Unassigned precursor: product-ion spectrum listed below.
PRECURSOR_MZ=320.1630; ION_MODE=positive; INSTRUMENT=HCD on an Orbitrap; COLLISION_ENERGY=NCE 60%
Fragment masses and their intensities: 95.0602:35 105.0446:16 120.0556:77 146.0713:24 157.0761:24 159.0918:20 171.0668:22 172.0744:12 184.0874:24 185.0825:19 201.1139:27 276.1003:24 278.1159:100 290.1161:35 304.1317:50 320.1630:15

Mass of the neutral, [M+H]+ basis: 320.1630 - 1.0073 = 319.1557 Da
Candidates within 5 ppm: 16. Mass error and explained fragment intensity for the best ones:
C14H18FN7O +0.1 ppm, 100%
C16H22ClN5 -2.0 ppm, 100%
C17H17N7 +3.7 ppm, 100%
Tie-break: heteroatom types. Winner C17H17N7 (+3.7 ppm, RDBE 13); runner-up C16H22ClN5 needs more element kinds.
Breaking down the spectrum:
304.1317 C16H14N7+, loss of CH4
290.1161 C15H12N7+, loss of C2H6
278.1159 C14H12N7+, loss of C3H6
276.1003 C14H10N7+, loss of C3H8
146.0713 C8H8N3+, loss of C9H10N4
120.0556 C6H6N3+, loss of C11H12N4
95.0602 C5H7N2+, loss of C12H11N5
Structural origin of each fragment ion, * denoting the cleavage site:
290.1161 *C(*)Cc1nc(N)ncc1-c1ccnc(Nc2ccncc2)n1
278.1159 *Cc1nc(N)ncc1-c1ccnc(Nc2ccncc2)n1
276.1003 *Cc1nc(N)ncc1-c1ccnc(Nc2ccncc2)n1
146.0713 *c1cnc(N)nc1CC1CC1
Our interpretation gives Pik-iii (C17H17N7): Nc1ncc(-c2ccnc(Nc3ccncc3)n2)c(CC2CC2)n1
How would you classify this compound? Pyrimidines and pyrimidine derivatives
